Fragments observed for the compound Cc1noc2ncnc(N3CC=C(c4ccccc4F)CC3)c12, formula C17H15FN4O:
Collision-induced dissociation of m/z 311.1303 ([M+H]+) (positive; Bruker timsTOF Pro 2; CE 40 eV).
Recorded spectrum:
major, over 30%:
163.0619,107.0242,159.0613,174.0718,146.0530
moderate, 5 to 30%:
109.0404,280.0889,198.0717,225.0833,136.0509,281.0857,253.0791,210.0701,133.0452,145.0503,93.0450,279.0818,82.0291,183.0606,80.0136
